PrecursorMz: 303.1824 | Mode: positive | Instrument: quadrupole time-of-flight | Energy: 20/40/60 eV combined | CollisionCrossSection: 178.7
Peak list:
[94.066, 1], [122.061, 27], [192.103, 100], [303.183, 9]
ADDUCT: [M+H]+
FORMULA: C16H22N4O2
SMILES: Cc1cc(C(=O)NCc2nccn2C)c(C)n1C1CCOC1
